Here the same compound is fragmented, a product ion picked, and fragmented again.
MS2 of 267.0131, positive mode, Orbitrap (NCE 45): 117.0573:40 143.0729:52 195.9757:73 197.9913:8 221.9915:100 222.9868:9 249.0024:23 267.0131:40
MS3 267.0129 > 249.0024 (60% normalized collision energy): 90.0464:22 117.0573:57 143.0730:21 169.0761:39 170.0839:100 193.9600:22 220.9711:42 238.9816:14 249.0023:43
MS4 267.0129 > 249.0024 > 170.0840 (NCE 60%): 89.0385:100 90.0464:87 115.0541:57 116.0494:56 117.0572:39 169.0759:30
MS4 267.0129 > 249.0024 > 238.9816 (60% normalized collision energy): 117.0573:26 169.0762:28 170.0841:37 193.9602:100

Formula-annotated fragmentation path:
C11H12BrN2O+ -(H2O)-> C11H10BrN2+ -(Br)-> C11H10N2+
{"adduct": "[M+H]+", "formula": "C11H11BrN2O", "smiles": "CC1=NC(C)C(=O)Nc2cc(Br)ccc21"}
